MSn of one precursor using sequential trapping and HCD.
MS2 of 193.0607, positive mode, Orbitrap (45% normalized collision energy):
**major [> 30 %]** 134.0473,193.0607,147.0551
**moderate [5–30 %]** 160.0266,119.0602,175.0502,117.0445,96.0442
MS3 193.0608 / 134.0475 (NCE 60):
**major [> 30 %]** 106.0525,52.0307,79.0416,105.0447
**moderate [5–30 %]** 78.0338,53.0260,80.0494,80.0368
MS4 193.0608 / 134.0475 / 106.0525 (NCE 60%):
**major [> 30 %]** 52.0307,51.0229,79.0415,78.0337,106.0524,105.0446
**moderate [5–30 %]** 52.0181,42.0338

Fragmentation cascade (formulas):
C9H9N2O3+, minus C2H3O2 gives C7H6N2O+, minus CO gives C6H6N2+
Adduct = [M+H]+
Formula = C9H8N2O3
Smiles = COc1ccn2ccnc2c1C(=O)O
Name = 7-METHOXYIMIDAZO[1,2-A]PYRIDINE-8-CARBOXYLIC ACID
